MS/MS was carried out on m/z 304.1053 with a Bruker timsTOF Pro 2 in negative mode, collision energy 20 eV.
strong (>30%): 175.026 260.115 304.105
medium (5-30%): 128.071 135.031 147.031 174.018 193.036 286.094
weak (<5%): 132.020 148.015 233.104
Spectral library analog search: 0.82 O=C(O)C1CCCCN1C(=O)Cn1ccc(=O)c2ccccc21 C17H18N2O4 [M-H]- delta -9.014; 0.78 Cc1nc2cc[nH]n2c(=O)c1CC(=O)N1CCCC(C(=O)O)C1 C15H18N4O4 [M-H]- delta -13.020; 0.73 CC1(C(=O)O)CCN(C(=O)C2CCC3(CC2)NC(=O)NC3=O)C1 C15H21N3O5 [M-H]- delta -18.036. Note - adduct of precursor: [M-H]-. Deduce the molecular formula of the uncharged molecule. C13H15N5O4. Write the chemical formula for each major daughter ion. 286.094 C13H12N5O3-; 260.115 C12H14N5O2-; 175.026 C7H3N4O2-; 147.031 C6H3N4O-; 135.031 C5H3N4O-. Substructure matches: carboxylic acid, amide, pyrrolidine, pyrazole, pyrimidine. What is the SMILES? C(=O)(O)C1CCC(C)N1C(=O)Cn1[nH]cc2c(=O)ncnc1-2.
